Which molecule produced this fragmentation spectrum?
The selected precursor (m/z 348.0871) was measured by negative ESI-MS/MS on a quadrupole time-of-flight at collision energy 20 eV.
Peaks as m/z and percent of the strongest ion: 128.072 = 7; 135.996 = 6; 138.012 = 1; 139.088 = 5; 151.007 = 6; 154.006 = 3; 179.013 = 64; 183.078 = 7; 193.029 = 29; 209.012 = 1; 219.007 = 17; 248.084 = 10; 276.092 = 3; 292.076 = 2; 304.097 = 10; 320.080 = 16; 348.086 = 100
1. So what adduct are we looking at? [M-H]-
2. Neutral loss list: CO2 (carbon dioxide) to 304.097
3. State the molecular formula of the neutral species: C15H16ClN5O3
4. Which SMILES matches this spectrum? c1(-c2nnn(CC(=O)N3CCCC(C(=O)O)C3)n2)ccc(Cl)cc1
